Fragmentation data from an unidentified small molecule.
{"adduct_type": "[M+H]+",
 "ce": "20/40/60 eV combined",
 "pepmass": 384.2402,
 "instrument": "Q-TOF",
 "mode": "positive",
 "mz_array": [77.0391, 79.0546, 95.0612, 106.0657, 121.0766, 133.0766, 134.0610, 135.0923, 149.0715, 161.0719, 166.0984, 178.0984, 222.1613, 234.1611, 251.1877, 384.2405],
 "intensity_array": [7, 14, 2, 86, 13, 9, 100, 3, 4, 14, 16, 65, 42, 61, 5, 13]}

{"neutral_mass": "383.2321", "formula": "C21H29N5O2", "groups": "amide, lactam, pyrazole", "smiles": "Cn1cc(C2C(CNC(=O)c3cc[nH]c3C3CC3)CC(=O)N2C(C)(C)C)cn1"}
